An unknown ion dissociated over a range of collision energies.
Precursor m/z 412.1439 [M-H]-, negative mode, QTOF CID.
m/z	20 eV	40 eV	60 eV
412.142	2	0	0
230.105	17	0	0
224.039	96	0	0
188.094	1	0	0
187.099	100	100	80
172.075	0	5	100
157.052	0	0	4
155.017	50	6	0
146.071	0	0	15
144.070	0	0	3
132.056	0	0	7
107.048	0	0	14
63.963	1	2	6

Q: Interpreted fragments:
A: 230.105 C11H12N5O-, 224.039 C10H10NO3S-, 187.099 C10H11N4-, 155.017 C7H7O2S-, 146.071 C8H8N3-
Q: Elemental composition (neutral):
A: C20H23N5O3S
Q: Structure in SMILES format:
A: Cc1cc(C)n(-c2ccc(NC(=O)NCCS(=O)(=O)Cc3ccccc3)cn2)n1
